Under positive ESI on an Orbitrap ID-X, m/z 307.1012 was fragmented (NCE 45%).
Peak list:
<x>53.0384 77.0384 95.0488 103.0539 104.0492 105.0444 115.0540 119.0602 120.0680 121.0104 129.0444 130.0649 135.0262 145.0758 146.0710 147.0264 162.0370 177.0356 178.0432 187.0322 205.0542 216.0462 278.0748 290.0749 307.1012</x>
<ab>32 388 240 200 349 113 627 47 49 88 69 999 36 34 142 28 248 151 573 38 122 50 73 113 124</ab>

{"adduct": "[M+H]+", "neutral_mass": "306.0939", "candidate_formulas": "C17H14N4S (0.0 ppm), C9H15F5N4S (+0.5 ppm), C15H16FN2O2P (+1.9 ppm), C8H20ClFN4O3S (+3.5 ppm); 25 CHNOPSFCl formulas within 5 ppm", "formula": "C17H14N4S", "smiles": "c1ccc(-c2nnc3n2NCC=C(c2ccccc2)S3)cc1"}
